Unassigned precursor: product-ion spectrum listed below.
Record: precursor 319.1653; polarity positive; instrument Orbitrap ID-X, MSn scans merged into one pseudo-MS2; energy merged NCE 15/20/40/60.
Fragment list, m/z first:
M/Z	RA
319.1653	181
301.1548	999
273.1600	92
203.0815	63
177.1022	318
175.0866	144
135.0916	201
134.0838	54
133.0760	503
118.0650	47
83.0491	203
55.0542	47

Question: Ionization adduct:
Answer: [M+H]+
Question: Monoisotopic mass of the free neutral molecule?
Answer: 318.1580
Question: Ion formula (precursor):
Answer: C17H23N2O4+
Question: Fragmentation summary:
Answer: 301.1548 C17H21N2O3+, 273.1600 C16H21N2O2+, 203.0815 C11H11N2O2+, 177.1022 C10H13N2O+, 175.0866 C10H11N2O+, 135.0916 C8H11N2+, 133.0760 C8H9N2+, 83.0491 C5H7O+
Question: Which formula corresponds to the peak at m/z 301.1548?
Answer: C17H21N2O3+
Question: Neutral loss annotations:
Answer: H2O (water) to 301.1548, CH2O2 (formic acid (or H2O + CO)) to 273.1600
Question: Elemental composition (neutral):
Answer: C17H22N2O4
Question: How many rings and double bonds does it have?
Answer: 8
Question: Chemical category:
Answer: Organoheterocyclic compounds / Indoles and derivatives
Question: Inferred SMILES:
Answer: CC(=O)N1CCc2cc(NC(=O)CC(C)(C)CC(=O)O)ccc21
